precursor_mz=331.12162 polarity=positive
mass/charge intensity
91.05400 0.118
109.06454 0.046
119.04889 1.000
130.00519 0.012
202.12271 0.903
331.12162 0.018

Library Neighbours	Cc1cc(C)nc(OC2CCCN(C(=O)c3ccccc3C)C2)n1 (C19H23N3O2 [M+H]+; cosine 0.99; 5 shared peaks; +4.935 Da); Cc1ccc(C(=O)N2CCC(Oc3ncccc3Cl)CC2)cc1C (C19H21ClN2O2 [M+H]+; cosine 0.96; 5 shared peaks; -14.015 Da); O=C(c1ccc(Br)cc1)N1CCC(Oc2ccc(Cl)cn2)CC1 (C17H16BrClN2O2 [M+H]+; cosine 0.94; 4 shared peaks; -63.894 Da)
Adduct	[M+H]+
Formula	C18H19ClN2O2
Precursor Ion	C18H20ClN2O2+
Fragments	202.12271 C13H16NO+, 119.04889 C8H7O+, 91.05400 C7H7+
Rdbe	10
Smiles	Cc1ccccc1C(=O)N1CCCC(Oc2ccncc2Cl)C1
Instrument	Orbitrap ID-X
Collision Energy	merged NCE 15/20/60
